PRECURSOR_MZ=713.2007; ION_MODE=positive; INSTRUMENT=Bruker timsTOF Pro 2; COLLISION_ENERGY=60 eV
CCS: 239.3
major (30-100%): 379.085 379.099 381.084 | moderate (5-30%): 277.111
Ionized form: [2M+H]+. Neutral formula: C16H21ClN2O3S. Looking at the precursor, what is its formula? C32H43Cl2N4O6S2+.
